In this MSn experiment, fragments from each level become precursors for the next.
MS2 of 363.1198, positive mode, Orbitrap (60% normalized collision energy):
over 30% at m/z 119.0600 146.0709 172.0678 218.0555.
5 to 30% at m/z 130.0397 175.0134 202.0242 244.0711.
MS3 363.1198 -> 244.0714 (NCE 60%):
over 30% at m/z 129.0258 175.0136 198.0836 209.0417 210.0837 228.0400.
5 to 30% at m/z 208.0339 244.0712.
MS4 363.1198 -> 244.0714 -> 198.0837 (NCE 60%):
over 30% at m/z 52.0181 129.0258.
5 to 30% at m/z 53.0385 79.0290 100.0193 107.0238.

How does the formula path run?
C16H17F2N6S+ -(C6H5N3)-> C10H12F2N3S+ -(CH2S)-> C9H10F2N3+
adduct	[M+H]+
formula	C16H16F2N6S
smiles	CSc1nc(C(F)F)cc(N2CCN(c3ccc(C#N)nc3)CC2)n1
name	5-{4-[6-(difluoromethyl)-2-(methylsulfanyl)pyrimidin-4-yl]piperazin-1-yl}pyridine-2-carbonitrile
